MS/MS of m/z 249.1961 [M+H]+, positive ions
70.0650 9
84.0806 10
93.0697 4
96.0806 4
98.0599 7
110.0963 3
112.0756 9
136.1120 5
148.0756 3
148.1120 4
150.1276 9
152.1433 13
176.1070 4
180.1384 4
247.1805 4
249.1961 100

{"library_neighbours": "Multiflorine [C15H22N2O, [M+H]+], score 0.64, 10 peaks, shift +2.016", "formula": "C15H24N2O", "precursor_ion": "C15H25N2O+", "class": "Lupin alkaloids / Matrine alkaloids", "np_class": "Alkaloids / Lysine alkaloids", "smiles": "C1CCC(=O)N2CC3CCCN4CCCC(C34)C12", "name": "Sophoridine", "main_family": "Fabaceae", "instrument": "Orbitrap ID-X", "collision_energy": "NCE 60%"}
